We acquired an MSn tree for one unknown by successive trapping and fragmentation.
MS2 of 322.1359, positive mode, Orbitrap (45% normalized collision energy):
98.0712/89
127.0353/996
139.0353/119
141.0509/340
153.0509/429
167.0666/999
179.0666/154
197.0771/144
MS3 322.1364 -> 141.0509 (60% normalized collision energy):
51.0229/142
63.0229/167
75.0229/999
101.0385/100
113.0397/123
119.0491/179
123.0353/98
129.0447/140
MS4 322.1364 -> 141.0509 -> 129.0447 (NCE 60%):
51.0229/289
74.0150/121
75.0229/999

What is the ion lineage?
C16H18F2N3O2+ -(C8H11N3O2)-> C8H7F2+
1. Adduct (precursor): [M+H]+
2. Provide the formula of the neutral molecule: C16H17F2N3O2
3. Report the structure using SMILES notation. Cn1cc(NC(=O)C2(c3ccc(F)cc3F)CCOCC2)cn1
